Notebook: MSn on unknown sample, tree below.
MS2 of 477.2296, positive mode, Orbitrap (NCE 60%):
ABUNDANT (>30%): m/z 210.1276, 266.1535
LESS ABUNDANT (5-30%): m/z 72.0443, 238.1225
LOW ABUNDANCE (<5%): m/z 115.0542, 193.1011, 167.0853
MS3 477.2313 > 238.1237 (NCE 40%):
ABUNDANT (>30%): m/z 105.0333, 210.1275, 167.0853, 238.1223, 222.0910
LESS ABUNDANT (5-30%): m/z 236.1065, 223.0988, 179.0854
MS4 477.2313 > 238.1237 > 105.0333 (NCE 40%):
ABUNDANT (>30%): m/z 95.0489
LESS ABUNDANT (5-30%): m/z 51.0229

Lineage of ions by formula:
C29H34ClN2O2+ -(C13H18ClNO)-> C16H16NO+ -(C9H11N)-> C7H5O+
Q: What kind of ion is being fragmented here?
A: [M+H]+
Q: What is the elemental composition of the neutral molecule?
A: C29H33ClN2O2
Q: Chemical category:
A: Diphenylmethanes
Q: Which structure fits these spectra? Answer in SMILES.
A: C1CN(CCC(C(=O)N(C)C)(c2ccccc2)c2ccccc2)CCC1(O)c1ccc(Cl)cc1
Q: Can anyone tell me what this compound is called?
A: loperamide
